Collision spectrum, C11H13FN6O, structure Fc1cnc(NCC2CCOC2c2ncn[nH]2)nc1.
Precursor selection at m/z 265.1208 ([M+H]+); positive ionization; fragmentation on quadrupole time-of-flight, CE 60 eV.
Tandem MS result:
picco 77.0137 int. 10 "C4HN2+"
picco 78.0345 int. 13
picco 82.0422 int. 10
picco 97.0202 int. 56 "C4H2FN2+"
picco 99.0360 int. 51 "C4H4FN2+"
picco 107.0482 int. 7
picco 122.0725 int. 13
picco 126.0471 int. 100 "C5H5FN3+"
